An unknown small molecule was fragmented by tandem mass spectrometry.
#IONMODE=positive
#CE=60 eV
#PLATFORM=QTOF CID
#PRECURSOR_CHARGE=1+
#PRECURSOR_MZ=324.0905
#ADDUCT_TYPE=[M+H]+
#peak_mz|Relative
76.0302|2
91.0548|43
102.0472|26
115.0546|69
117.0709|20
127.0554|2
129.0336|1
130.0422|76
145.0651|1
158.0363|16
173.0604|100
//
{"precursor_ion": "C15H18NO5S+", "diagnostic_ions": "91.0548 = benzyl/tropylium", "formula": "C15H17NO5S", "rdbe": "8", "smiles": "CCc1ccc2occ(C(=O)NC3CS(=O)(=O)CC3O)c2c1"}
